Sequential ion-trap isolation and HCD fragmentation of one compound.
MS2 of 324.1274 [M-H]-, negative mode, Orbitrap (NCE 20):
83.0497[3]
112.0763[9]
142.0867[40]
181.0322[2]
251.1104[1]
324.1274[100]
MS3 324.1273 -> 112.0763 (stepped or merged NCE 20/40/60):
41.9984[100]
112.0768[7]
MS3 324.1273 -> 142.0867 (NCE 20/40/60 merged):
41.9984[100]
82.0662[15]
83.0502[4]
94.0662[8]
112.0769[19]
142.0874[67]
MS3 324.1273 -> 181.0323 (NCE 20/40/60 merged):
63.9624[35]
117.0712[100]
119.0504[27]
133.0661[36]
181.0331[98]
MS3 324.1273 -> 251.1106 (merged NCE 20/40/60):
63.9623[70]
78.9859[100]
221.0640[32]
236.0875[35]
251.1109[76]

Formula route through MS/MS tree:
C16H22NO4S- -(C10H12O3S)-> C6H10NO-
C16H22NO4S- -(C9H10O2S)-> C7H12NO2-
C16H22NO4S- -(C7H13NO2)-> C9H9O2S-
Determine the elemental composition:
C16H23NO4S
Output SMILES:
Cc1ccc(CNC(=O)C2(C(C)C)COC2)cc1S(C)(=O)=O
